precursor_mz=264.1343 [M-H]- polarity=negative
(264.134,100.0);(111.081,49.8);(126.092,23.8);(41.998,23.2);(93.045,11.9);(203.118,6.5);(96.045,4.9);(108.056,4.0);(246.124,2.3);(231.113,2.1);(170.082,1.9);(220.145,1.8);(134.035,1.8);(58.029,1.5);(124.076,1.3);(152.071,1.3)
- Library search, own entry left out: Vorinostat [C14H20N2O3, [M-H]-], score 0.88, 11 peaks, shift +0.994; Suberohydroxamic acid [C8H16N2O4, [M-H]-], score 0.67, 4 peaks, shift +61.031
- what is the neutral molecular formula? C13H19N3O3
- State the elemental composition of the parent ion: C13H18N3O3-
- Which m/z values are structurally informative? 41.998 = cyanate
- Compound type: Organoheterocyclic compounds > Pyridines and derivatives
- Deduced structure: O=C(CCCCCCC(=O)Nc1cccnc1)NO
- Known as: pyroxamide
- Instrument: Orbitrap ID-X
- Collision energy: NCE 20
